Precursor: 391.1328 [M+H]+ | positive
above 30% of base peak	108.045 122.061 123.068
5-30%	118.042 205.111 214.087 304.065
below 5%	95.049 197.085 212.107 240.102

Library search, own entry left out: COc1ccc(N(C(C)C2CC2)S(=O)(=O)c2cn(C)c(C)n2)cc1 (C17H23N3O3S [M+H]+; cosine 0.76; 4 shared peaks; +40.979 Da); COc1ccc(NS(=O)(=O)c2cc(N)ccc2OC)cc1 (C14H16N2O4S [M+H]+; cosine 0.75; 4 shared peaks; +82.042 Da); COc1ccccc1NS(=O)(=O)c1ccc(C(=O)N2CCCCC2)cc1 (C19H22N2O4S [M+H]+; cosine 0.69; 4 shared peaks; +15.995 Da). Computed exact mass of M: 390.1249. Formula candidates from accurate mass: C19H22N2O5S (+1.5 ppm), C16H29ClF2O2S2 (-2.6 ppm), C17H16F6N4 (-6.1 ppm); 148 CHNOPSFCl formulas within 10 ppm. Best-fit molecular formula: C19H22N2O5S. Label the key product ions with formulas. 205.111 C12H15NO2+, 123.068 C7H9NO+, 122.061 C7H8NO+, 118.042 C8H6O+, 108.045 C6H6NO+. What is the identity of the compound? N-(4-methoxyphenyl)-2-methyl-5-(morpholine-4-carbonyl)benzene-1-sulfonamide. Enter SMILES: COc1ccc(NS(=O)(=O)c2cc(C(=O)N3CCOCC3)ccc2C)cc1. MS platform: Bruker timsTOF Pro 2. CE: 40 eV. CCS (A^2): 186.7.
